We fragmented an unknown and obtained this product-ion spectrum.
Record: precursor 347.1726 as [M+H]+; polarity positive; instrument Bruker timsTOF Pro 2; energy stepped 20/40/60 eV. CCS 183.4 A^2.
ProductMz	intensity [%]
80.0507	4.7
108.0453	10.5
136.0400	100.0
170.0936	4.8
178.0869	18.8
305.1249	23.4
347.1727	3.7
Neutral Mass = 346.1641
Fragments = 305.1249 C14H17N4O4+; 178.0869 C10H12NO2+; 136.0400 C7H6NO2+
Neutral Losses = C3H6 (propene) to 305.1249
Formula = C17H22N4O4
Groups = amide; imide; urea; pyridine; piperidine
Name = 7-(6-methyl-2-propoxypyridine-3-carbonyl)-1,3,7-triazaspiro[4.5]decane-2,4-dione
Smiles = CCCOc1nc(C)ccc1C(=O)N1CCCC2(C1)NC(=O)NC2=O
